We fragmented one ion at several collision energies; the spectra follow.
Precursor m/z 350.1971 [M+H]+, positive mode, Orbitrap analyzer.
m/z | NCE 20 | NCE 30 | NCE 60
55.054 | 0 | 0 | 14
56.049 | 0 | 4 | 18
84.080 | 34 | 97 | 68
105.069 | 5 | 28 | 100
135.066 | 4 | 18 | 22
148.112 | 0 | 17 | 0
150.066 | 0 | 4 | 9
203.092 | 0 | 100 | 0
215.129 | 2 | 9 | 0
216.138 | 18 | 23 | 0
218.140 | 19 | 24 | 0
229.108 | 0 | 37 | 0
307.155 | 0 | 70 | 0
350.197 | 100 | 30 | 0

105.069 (C8H9+) becomes the base peak at high energy, while 350.197 (C20H24N5O+) holds that role at low energy.
Fragments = 307.155 C18H19N4O+; 229.108 C12H13N4O+; 218.140 C11H16N5+; 216.138 C14H18NO+; 148.112 C10H14N+; 135.066 C6H7N4+; 105.069 C8H9+; 84.080 C5H10N+
Formula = C20H23N5O
Smiles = CC(C(=O)N1CCC(Nc2cccn3ncnc23)CC1)c1ccccc1
Name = 2-PHENYL-1-[4-({[1,2,4]TRIAZOLO[1,5-A]PYRIDIN-8-YL}AMINO)PIPERIDIN-1-YL]PROPAN-1-ONE
